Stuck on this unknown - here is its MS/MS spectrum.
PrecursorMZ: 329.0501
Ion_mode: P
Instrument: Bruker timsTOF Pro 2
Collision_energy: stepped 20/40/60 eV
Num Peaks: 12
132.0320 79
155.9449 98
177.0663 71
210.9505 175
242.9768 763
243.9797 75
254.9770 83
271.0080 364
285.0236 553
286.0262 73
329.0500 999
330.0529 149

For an [M+H]+ ion, the uncharged species has mass 329.0501 - 1.0073 = 328.0428 Da.
Allowing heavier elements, C13H17BrN2O3 fits at +1.7 ppm (RDBE 6).
What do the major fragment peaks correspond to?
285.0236 C11H14BrN2O2+, loss of C2H4O
271.0080 C10H12BrN2O2+, loss of C3H6O
254.9770 C9H8BrN2O2+, loss of C4H10O
242.9768 C8H8BrN2O2+, loss of C5H10O
210.9505 C7H4BrN2O+, loss of C6H14O2
155.9449 C5H3BrN+, loss of C8H15NO3
132.0320 C7H4N2O+, loss of C6H14BrO2
Possible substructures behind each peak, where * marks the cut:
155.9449 *c1ccnc(*)c1Br
Record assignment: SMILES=c1(Br)c(C(=O)OC)ccnc1N1CCCOC(C)C1; formula=C13H17BrN2O3
